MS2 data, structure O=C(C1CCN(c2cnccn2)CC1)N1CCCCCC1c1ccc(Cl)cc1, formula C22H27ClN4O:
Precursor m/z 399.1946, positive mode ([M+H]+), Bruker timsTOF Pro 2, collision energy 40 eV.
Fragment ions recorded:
strong (>30%): 190.0981 [C10H12N3O+] 162.1035 108.0564 [C5H6N3+]
medium (5-30%): 399.1960 [C22H28ClN4O+] 134.0727 210.1049 [C12H17ClN+] 125.0161 [C7H6Cl+] 172.0880
weak (<5%): 302.1311 [C18H21ClNO+] 160.0877 [C9H10N3+] 82.0662 [C5H8N+] 151.0317 [C9H8Cl+]
CCS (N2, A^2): 186.4
